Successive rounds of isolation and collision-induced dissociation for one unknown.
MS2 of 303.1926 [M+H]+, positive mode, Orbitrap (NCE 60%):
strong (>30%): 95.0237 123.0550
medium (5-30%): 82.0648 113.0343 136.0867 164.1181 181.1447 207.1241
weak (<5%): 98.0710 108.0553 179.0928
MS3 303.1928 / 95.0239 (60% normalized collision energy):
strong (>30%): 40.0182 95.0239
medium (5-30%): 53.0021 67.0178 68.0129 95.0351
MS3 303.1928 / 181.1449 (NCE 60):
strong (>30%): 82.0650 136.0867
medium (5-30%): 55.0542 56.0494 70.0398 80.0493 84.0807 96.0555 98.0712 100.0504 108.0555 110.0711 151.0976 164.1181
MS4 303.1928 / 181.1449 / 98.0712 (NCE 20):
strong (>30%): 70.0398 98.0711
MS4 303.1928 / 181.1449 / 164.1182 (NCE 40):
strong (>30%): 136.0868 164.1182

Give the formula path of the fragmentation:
C15H23N6O+, minus C11H20N4 gives C4H3N2O+
C15H23N6O+, minus C6H6N2O gives C9H17N4+, minus C5H9N gives C4H8N3+
C15H23N6O+, minus C6H6N2O gives C9H17N4+, minus H3N gives C9H14N3+
FORMULA: C15H22N6O
NAME: 1-(1-ETHYL-1H-PYRAZOLE-5-CARBONYL)-4-(4-ETHYL-4H-1,2,4-TRIAZOL-3-YL)PIPERIDINE
SMILES: CCn1cnnc1C1CCN(C(=O)c2ccnn2CC)CC1
